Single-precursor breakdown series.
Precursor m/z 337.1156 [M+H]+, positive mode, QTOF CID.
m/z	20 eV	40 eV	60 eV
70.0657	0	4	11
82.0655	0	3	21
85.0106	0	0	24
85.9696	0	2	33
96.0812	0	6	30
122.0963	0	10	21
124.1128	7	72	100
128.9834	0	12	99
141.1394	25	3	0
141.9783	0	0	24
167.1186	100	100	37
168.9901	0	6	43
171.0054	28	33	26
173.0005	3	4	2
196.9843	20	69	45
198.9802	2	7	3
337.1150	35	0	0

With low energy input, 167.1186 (C9H15N2O+) is the prominent product ion; with high energy input, 124.1128 (C8H14N+) is.
{"formula": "C15H20N4OS2", "smiles": "Cc1cc2sc(NC(=O)NC3CCN(C4CC4)CC3)nc2s1", "name": "1-(1-cyclopropylpiperidin-4-yl)-3-{5-methylthieno[2,3-d][1,3]thiazol-2-yl}urea"}
